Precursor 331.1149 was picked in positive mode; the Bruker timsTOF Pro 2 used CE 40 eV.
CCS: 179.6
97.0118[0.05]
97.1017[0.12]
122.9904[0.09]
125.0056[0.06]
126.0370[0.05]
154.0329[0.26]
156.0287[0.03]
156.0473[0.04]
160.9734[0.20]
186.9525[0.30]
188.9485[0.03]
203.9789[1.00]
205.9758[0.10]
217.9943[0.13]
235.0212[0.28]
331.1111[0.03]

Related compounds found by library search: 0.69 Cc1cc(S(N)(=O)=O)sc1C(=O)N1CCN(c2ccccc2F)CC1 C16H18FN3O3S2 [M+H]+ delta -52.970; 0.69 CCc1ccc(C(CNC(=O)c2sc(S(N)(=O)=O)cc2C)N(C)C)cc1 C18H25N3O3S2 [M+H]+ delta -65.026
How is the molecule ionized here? [M+H]+
Elemental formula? C14H22N2O3S2
Annotated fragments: 235.0212 C7H11N2O3S2+, 217.9943 C7H8NO3S2+, 203.9789 C6H6NO3S2+, 186.9525 C6H3O3S2+, 160.9734 C5H5O2S2+, 154.0329 C7H8NOS+, 122.9904 C6H3OS+, 97.1017 C7H13+
Structure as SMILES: c1(S(N)(=O)=O)cc(C)c(C(=O)N(C)CC2CCCCC2)s1
